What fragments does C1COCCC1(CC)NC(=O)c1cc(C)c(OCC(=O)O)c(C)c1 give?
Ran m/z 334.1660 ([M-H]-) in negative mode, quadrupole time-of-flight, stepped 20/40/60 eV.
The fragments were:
Large: [276.1623]
Medium: [121.0660 164.0707]
Ion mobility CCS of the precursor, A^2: 198.4
